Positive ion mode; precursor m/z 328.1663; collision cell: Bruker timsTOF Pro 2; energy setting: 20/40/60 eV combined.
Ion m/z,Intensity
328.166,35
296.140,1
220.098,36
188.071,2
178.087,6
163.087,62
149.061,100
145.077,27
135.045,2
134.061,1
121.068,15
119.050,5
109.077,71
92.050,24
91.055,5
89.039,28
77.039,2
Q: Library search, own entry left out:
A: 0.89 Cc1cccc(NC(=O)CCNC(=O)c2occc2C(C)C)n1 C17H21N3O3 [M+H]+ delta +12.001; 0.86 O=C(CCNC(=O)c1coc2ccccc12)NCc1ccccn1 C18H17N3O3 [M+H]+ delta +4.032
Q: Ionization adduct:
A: [M+H]+
Q: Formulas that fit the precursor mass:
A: C18H21N3O3 (+2.2 ppm), C16H23F2N3S (+2.9 ppm), C18H24ClF2N (+7.6 ppm); 36 CHNOPSFCl formulas within 10 ppm
Q: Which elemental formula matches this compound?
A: C18H21N3O3
Q: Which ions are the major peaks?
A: 220.098 C12H14NO3+, 163.087 C9H11N2O+, 149.061 C9H9O2+, 109.077 C6H9N2+, 89.039 C7H5+
Q: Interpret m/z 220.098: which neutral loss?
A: C6H8N2
Q: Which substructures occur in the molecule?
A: amide; methoxy; benzene ring; pyridine
Q: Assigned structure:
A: COCc1cccc(C(=O)NCCC(=O)Nc2ccc(C)cn2)c1
